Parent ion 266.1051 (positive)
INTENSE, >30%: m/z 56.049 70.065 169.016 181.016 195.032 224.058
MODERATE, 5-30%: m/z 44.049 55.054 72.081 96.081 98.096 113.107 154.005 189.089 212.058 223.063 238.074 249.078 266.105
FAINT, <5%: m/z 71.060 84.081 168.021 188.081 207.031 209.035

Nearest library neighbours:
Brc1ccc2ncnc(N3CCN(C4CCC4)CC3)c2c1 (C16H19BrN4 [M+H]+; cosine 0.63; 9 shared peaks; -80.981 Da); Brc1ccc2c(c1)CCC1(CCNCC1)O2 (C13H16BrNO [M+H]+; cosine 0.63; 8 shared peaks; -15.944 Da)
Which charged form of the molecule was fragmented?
[M+H]+
Formula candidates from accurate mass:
C11H12FN5O2 (+1.2 ppm), C13H16ClN3O (-1.4 ppm), C10H19NO5S (-2.2 ppm), C6H15F4N5S (-2.3 ppm), C8H16ClF4N3 (+3.5 ppm); 9 CHNOPSFCl formulas within 5 ppm
Formula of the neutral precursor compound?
C13H16ClN3O
Key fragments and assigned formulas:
195.032 C9H8ClN2O+; 169.016 C7H6ClN2O+; 56.049 C3H6N+
Canonical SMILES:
CC1CCN(c2nc3cc(Cl)ccc3o2)CCN1
MS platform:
Orbitrap ID-X
CE:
NCE 45
